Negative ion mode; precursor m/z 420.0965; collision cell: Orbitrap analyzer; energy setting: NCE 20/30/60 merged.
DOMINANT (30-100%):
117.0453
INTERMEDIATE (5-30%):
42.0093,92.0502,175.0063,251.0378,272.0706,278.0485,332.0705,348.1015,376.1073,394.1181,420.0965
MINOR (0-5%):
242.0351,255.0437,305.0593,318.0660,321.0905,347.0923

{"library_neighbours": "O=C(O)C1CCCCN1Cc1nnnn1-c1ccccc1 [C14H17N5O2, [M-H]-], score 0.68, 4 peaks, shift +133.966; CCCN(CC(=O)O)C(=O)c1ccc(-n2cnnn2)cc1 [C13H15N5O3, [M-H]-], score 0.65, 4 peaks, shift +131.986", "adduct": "[M-H]-", "neutral_mass": "421.1054", "candidate_formulas": "C16H23NO10S (-1.2 ppm), C18H26ClFNO3PS (-1.4 ppm), C13H20F4N3O6P (+2.8 ppm), C15H21FN3O8P (-3.0 ppm), C20H16ClN7O2 (-3.9 ppm); 106 CHNOPSFCl formulas within 5 ppm", "formula": "C20H16ClN7O2", "name": "[[4-(4-chlorophenyl)-5-(1-phenyl-1H-tetraazol-5-yl)-2-pyrimidinyl](methyl)amino]acetic acid", "smiles": "CN(CC(=O)O)c1ncc(-c2nnnn2-c2ccccc2)c(-c2ccc(Cl)cc2)n1"}
